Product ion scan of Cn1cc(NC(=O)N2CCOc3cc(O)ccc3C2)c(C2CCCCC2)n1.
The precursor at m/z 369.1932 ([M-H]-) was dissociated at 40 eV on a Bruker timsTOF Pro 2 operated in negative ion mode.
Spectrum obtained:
204.1153 3 C11H14N3O-
164.0713 6 C9H10NO2-
134.0608 3 C8H8NO-
121.0288 100 C7H5O2-
108.0209 5
93.0334 10 C6H5O-
Collision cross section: 217.3
